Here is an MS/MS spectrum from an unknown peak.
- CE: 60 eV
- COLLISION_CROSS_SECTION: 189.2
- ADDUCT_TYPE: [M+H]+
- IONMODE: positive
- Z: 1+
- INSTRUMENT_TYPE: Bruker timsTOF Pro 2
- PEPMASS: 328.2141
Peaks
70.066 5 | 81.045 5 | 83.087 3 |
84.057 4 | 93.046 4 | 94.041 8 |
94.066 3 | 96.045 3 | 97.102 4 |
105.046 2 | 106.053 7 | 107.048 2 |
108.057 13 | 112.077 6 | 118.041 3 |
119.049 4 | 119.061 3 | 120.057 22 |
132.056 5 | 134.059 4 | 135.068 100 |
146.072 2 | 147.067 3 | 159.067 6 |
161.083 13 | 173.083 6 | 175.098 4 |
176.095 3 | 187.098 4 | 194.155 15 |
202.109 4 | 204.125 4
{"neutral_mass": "327.2059", "precursor_ion": "C18H26N5O+", "fragments": "194.155 C12H20NO+, 173.083 C9H9N4+, 161.083 C8H9N4+, 159.067 C8H7N4+, 135.068 C6H7N4+, 120.057 C6H6N3+, 112.077 C6H10NO+, 106.053 C6H6N2+", "diagnostic_ions": "70.066 = pyrrolinium (proline/pyrrolidine immonium)", "formula": "C18H25N5O", "rdbe": "9", "groups": "amide, pyrrolidine, imidazole", "smiles": "O=C(CC1CCCCC1)N1CCC(Nc2ccc3nccn3n2)C1", "name": "2-cyclohexyl-1-[3-({imidazo[1,2-b]pyridazin-6-yl}amino)pyrrolidin-1-yl]ethan-1-one"}
